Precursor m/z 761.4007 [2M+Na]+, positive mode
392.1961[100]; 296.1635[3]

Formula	C21H27N3O3
Name	N-[4-(pyrazin-2-yloxy)cyclohexyl]-2-(2,4,6-trimethylphenoxy)acetamide
Smiles	Cc1cc(C)c(OCC(=O)NC2CCC(Oc3cnccn3)CC2)c(C)c1
Instrument	Bruker timsTOF Pro 2
Collision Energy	20/40/60 eV combined
Ccs	297.9
